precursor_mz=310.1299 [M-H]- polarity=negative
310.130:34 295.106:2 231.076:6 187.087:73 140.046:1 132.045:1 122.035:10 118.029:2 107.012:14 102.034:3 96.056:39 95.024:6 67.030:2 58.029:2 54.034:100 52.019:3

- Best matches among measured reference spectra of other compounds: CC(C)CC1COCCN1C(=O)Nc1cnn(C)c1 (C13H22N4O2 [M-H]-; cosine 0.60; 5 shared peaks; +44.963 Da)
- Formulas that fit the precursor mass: C15H21NO6 (+0.9 ppm), C8H18F5N5O2 (-2.9 ppm), C16H17N5O2 (-3.4 ppm); 14 CHNOPSFCl formulas within 5 ppm
- Proposed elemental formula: C16H17N5O2
- Assign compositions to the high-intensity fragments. 187.087 C11H11N2O-, 107.012 C4HN3O-, 96.056 C4H6N3-
- Number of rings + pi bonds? 11
- What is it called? 3-(4-methoxyphenyl)-1-methyl-N-(1-methyl-1H-pyrazol-4-yl)-1H-pyrazole-5-carboxamide
- Compound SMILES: O=C(Nc1cnn(C)c1)c1cc(-c2ccc(OC)cc2)nn1C
- Instrument: Orbitrap ID-X
- Collision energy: NCE 30%
